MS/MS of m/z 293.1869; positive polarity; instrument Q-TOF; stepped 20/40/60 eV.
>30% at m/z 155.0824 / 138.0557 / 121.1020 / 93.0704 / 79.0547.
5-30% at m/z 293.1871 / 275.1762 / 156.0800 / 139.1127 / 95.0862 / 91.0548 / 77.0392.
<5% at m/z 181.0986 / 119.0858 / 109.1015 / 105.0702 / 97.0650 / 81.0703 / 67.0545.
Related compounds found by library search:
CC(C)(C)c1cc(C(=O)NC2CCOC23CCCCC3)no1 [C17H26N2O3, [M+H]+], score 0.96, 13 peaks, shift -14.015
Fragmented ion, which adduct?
[M+H]+
Formula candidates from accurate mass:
C14H29O4P (-2.5 ppm), C15H29ClO3 (-3.1 ppm), C16H24N2O3 (+3.2 ppm), C14H26F2N2S (+3.9 ppm), C9H21FN8O2 (+8.5 ppm); 14 CHNOPSFCl formulas within 10 ppm
What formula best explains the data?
C16H24N2O3
Elemental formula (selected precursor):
C16H25N2O3+
Major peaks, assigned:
155.0824 C7H11N2O2+; 138.0557 C7H8NO2+; 121.1020 C9H13+
Connectivity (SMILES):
C(=O)(NC1CCOC12CCCCC2)c1cc(C(C)C)on1
